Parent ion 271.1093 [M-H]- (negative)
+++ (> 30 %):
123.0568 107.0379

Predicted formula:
C15H16N2O3
What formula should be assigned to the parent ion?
C15H15N2O3-
Can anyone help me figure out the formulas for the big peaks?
123.0568 C6H7N2O-; 107.0379 C6H5NO-
What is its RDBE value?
9
Assigned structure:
COc1cccc(CC(=O)NCc2ncccc2O)c1
Identify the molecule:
N-[(3-hydroxypyridin-2-yl)methyl]-2-(3-methoxyphenyl)acetamide
Instrument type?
Bruker timsTOF Pro 2
CE:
40 eV
Collision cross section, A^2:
162.0
